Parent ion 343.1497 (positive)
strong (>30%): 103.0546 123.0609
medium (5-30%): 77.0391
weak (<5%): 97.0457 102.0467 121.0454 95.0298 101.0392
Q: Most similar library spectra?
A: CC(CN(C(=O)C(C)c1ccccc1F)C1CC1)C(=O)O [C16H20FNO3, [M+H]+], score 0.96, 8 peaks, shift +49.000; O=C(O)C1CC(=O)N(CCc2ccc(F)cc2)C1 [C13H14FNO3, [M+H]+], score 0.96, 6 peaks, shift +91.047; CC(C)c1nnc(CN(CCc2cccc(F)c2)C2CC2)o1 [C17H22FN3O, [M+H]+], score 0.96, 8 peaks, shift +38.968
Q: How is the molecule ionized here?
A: [M+H]+
Q: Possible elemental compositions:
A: C16H21ClF2N4 (+0.4 ppm), C16H23FN2O3S (+3.2 ppm), C17H16F2N6 (+5.8 ppm), C15H31ClO2S2 (-8.7 ppm); 62 CHNOPSFCl formulas within 10 ppm
Q: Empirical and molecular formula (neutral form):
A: C16H23FN2O3S
Q: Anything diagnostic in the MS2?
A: 77.0391 = phenyl
Q: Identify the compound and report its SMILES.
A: CC(c1ccc(F)cc1)N(C)CC(=O)NC1(C)CCS(=O)(=O)C1
Q: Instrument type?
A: Bruker timsTOF Pro 2
Q: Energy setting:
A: 60 eV
Q: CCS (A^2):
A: 177.7
